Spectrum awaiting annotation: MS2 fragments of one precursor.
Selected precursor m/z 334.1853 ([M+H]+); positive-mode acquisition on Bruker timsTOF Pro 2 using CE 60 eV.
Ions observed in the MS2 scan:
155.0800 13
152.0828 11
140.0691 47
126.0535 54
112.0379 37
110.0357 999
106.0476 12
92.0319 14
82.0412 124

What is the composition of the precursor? C14H23F3N5O+. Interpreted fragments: 140.0691 C5H9F3N+; 126.0535 C4H7F3N+; 112.0379 C3H5F3N+; 110.0357 C4H4N3O+. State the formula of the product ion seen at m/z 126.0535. C4H7F3N+. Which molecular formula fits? C14H22F3N5O. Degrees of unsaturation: 5. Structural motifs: tertiary amine; urea; pyrazole; trifluoromethyl. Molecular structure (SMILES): CC(C)n1ccc(NC(=O)N2CCCN(CC(F)(F)F)CC2)n1. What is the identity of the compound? N-[1-(propan-2-yl)-1H-pyrazol-3-yl]-4-(2,2,2-trifluoroethyl)-1,4-diazepane-1-carboxamide.
